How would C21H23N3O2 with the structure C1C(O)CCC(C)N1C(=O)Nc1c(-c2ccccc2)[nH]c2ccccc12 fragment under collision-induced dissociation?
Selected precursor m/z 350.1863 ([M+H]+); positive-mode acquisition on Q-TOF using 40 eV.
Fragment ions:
**INTENSE** 81.0704 [C6H9+],98.0970 [C6H12N+],116.1074 [C6H14NO+],209.1075 [C14H13N2+]
**MODERATE** 74.0242,79.0548 [C6H7+],142.0864 [C7H12NO2+],235.0874 [C15H11N2O+]
